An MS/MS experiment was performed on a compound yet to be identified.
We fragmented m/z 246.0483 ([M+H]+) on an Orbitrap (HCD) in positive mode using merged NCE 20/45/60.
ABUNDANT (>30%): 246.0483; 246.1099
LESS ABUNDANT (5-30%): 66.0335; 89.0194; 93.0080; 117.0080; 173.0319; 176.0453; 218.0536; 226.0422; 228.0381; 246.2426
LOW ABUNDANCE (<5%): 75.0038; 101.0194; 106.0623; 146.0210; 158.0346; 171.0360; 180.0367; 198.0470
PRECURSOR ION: C9H7F3N3O2+
NEUTRAL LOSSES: H2O (water) to 228.0381; FH (hydrogen fluoride) to 226.0422; CO (carbon monoxide) to 218.0536
FORMULA: C9H6F3N3O2
RDBE: 7
GROUPS: carboxylic acid; pyrazole; pyrimidine; trifluoromethyl
SMILES: Cc1cc(C(F)(F)F)n2ncc(C(=O)O)c2n1
